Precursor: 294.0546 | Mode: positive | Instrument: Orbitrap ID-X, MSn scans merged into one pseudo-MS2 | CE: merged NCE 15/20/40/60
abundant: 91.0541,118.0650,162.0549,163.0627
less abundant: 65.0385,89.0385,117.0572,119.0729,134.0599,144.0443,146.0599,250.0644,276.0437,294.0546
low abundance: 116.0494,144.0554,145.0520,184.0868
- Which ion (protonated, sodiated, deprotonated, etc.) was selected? [M+H]+
- Neutral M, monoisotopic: 293.0470
- Which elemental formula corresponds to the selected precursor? C12H12N3O4S+
- Major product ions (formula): 163.0627 C9H9NO2+, 162.0549 C9H8NO2+, 119.0729 C8H9N+, 118.0650 C8H8N+, 91.0541 C7H7+
- Formula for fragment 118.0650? C8H8N+
- Loss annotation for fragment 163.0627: C3H3N2O2S
- Diagnostic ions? 91.0541 = benzyl/tropylium
- MolecularFormula: C12H11N3O4S
- IHD? 9
- Substructure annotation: carboxylic acid, aniline nitrogen, sulfonamide, benzene ring, imidazole
- Molecular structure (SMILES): O=C(O)c1ccc2c(c1)CCN2S(=O)(=O)c1cnc[nH]1
- Name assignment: 1-(1H-imidazole-4-sulfonyl)-2,3-dihydro-1H-indole-5-carboxylic acid
